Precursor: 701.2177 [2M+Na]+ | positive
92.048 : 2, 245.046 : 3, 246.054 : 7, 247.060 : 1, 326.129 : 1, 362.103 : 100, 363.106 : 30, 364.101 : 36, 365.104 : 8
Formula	C19H18ClN3O
Groups	amide, aniline nitrogen, nitrile, benzene ring, pyrrolidine, aryl chloride
Smiles	N#Cc1ccccc1CNc1ccc(Cl)cc1C(=O)N1CCCC1
Instrument	Bruker timsTOF Pro 2
Collision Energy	60 eV
Ccs	256.6
